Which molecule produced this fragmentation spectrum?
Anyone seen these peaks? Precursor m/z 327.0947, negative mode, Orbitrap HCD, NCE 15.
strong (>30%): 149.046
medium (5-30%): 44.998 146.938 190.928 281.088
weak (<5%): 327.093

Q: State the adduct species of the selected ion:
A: [M+HCOO]-
Q: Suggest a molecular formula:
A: C11H14N4O5
Q: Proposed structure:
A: Cn1cnc2c(ncn2C2OC(CO)C(O)C2O)c1=O
Q: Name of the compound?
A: 1-Methylinosine
